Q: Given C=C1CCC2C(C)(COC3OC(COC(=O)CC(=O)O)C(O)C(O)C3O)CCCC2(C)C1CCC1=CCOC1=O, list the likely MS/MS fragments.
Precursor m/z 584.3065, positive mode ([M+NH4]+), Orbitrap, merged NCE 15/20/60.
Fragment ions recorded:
| m/z | rel. int. |
|---|---|
| 69.033 | 6 |
| 81.070 | 9 |
| 85.028 | 10 |
| 93.070 | 6 |
| 95.085 | 10 |
| 107.085 | 7 |
| 109.101 | 7 |
| 123.117 | 8 |
| 191.107 | 5 |
| 289.217 | 22 |
| 301.217 | 53 |
| 319.227 | 100 |
